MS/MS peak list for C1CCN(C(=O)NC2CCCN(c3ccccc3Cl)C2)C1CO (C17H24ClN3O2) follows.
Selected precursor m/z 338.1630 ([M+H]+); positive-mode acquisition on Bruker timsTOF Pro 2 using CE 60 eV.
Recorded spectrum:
194.0737, int 66 = C11H13ClN+
166.0423, int 43 = C9H9ClN+
158.0974, int 16 = C11H12N+
153.0346, int 15
152.0268, int 27 = C8H7ClN+
144.0815, int 14 = C10H10N+
140.0270, int 33 = C7H7ClN+
138.0113, int 100 = C7H5ClN+
130.0658, int 22 = C9H8N+
118.0660, int 15 = C8H8N+
111.0002, int 26 = C6H4Cl+
84.0808, int 12 = C5H10N+
